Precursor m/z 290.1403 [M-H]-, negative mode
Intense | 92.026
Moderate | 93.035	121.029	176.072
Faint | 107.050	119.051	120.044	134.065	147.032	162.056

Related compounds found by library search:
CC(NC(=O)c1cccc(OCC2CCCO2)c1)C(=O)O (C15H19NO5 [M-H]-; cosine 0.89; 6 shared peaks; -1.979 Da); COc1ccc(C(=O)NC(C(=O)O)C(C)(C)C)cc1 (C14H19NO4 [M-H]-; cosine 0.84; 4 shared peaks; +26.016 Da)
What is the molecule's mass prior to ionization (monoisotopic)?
291.1471
Which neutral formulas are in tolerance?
C9H21N7O2S (-0.6 ppm), C16H21NO4 (+1.8 ppm), C13H25NO4S (-9.8 ppm); 17 CHNOPSFCl formulas within 10 ppm
From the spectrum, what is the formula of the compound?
C16H21NO4
Which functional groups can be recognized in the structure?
carboxylic acid; amide; benzene ring
Title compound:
2-{[3-(cyclopentyloxy)phenyl]formamido}butanoic acid
Putative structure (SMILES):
C(CC)(NC(=O)c1cccc(OC2CCCC2)c1)C(=O)O
Instrument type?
Bruker timsTOF Pro 2
Collision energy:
60 eV
CCS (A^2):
179.9
